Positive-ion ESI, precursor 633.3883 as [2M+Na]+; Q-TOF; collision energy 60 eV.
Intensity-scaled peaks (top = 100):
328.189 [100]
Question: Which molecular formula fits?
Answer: C18H27NO3
Question: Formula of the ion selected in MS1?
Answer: C36H54N2NaO6+
